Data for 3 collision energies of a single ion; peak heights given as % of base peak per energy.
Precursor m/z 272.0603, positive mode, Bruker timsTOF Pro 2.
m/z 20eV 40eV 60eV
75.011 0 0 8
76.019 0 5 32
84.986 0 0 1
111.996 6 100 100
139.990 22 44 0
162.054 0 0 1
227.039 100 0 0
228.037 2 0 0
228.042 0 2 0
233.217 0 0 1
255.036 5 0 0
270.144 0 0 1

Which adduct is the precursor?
[M+H]+
Formula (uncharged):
C11H11ClFN3O2
Structure, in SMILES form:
NC(=O)C1CC(F)CN1C(=O)c1ccc(Cl)cn1
